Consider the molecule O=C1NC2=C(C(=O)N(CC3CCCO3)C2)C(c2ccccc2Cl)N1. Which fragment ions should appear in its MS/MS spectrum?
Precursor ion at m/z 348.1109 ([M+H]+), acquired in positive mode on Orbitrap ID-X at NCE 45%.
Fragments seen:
<pre>
67.0541(25)
85.0647(46)
152.0453(100)
185.0710(38)
197.0708(27)
221.0477(15)
264.0535(25)
276.0536(17)
</pre>
